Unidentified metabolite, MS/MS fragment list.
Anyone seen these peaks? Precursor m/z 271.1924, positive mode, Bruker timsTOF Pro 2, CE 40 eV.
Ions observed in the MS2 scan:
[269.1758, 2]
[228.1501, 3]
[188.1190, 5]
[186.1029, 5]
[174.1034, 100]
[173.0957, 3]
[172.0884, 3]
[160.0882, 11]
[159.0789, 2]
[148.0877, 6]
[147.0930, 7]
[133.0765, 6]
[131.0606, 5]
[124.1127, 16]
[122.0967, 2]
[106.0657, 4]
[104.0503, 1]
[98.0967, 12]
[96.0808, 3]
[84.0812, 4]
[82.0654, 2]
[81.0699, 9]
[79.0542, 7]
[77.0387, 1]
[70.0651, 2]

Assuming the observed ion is [M+H]+, M is 271.1924 - 1.0073 = 270.1851 Da.
Mass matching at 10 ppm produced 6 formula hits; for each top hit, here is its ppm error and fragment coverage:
C13H23FN4O -1.7 ppm, 33%
C16H22N4 +2.5 ppm, 100%
C15H27ClN2 -4.3 ppm, 31%
Going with C16H22N4 here - most fragments fit it, +2.5 ppm off, RDBE 8.
Key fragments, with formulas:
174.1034 C10H12N3+, loss of C6H11N
160.0882 C9H10N3+, loss of C7H13N
147.0930 C9H11N2+, loss of C7H12N2
124.1127 C8H14N+, loss of C8H9N3
98.0967 C6H12N+, loss of C10H11N3
81.0699 C6H9+, loss of C10H14N4
79.0542 C6H7+, loss of C10H16N4
Substructure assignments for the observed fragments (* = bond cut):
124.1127 *CCN1CCCCC1C*
Annotation: Cc1cc(C)c(C#N)c(N2CCN3CCCCC3C2)n1, C16H22N4
Isomers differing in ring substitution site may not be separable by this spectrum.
